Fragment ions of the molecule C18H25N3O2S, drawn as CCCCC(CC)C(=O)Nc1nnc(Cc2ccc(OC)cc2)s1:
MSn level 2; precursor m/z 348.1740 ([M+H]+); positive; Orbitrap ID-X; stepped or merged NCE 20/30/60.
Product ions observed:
{222.0696, 100} C10H12N3OS+|{348.1737, 75} C18H26N3O2S+|{114.0117, 65} C3H4N3S+|{121.0644, 27} C8H9O+|{57.0696, 22} C4H9+|{58.9947, 11}|{75.0008, 4}
